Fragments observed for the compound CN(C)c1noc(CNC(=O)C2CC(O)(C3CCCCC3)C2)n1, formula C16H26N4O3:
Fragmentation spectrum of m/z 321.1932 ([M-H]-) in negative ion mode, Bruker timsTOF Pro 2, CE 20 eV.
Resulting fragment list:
Mz <- c(99.020, 178.124, 190.124, 206.119, 208.134, 233.130, 251.140, 321.194)
rel <- c(89, 429, 124, 382, 105, 326, 293, 1000)
ann <- c(NA, "C11H16NO-", "C12H16NO-", NA, "C12H18NO2-", NA, NA, "C16H25N4O3-")
Ion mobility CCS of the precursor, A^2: 189.1
